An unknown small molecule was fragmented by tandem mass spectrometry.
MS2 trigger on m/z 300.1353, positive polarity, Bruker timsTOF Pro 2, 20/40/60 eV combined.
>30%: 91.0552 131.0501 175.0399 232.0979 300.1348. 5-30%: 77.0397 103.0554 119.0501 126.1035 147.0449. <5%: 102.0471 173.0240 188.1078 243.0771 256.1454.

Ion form [M+H]+; neutral M computed as 300.1353 - 1.0073 = 299.1280.
Candidate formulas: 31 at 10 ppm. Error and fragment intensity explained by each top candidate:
C13H18FN3O4 -0.4 ppm, 100%
C9H17N9OS +1.2 ppm, 100%
C16H17N3O3 +3.5 ppm, 100%
C11H18ClN7O +6.3 ppm, 100%
Equal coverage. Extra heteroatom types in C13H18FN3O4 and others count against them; C16H17N3O3 stands (+3.5 ppm, RDBE 10).
Main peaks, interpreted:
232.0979 C13H14NO3+, loss of C3H4N2
175.0399 C10H7O3+, loss of C6H11N3
147.0449 C9H7O2+, loss of C7H11N3O
131.0501 C9H7O+, loss of C7H11N3O2
103.0554 C8H7+, loss of C8H11N3O3
91.0552 C7H7+, loss of C9H11N3O3
77.0397 C6H5+, loss of C10H13N3O3; phenyl
These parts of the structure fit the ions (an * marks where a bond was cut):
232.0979 *CCN(C)Cc1c(C(=O)O)oc2ccccc12
175.0399 *Cc1c(C(=O)O)oc2ccccc12
147.0449 *C(=O)c1oc2ccccc2c1*
131.0501 *Cc1c(*)oc2ccccc12
What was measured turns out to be CN(CCn1cccn1)Cc1c(C(=O)O)oc2ccccc12, i.e. C16H17N3O3.
